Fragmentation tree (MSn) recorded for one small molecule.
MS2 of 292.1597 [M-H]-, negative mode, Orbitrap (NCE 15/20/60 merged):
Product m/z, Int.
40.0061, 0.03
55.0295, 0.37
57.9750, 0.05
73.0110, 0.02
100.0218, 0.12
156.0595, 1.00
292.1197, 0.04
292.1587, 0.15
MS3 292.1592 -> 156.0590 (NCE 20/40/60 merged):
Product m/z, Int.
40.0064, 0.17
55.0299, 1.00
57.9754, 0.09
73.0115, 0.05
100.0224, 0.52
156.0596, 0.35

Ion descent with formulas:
C14H22N5S- -(C8H12N2)-> C6H10N3S-
Formula: C14H23N5S. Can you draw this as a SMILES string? CCCc1nsc(N(C)Cc2cc(C(C)(C)C)n[nH]2)n1.
